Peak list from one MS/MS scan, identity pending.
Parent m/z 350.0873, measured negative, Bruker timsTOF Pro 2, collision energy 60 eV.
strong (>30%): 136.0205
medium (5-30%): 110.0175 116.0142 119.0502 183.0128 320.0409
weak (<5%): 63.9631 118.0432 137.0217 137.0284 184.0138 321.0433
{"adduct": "[M-H]-", "formula": "C17H18FNO4S", "smiles": "COc1ccc(C(C)NS(=O)(=O)c2ccc3c(c2)CCO3)cc1F"}
